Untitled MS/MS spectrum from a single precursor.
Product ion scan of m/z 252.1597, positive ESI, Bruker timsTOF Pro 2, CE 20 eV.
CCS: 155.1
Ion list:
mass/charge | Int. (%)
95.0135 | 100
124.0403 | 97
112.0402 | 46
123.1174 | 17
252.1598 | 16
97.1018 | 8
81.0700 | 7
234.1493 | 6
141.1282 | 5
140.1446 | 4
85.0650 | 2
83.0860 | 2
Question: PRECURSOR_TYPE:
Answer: [M+H]+
Question: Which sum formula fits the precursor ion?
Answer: C14H22NO3+
Question: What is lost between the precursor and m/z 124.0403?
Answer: C8H16O
Question: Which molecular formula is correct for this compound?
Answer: C14H21NO3
Question: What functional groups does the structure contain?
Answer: amide, furan
Question: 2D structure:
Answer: CC(C)(C)C1OCCC1CNC(=O)c1ccco1
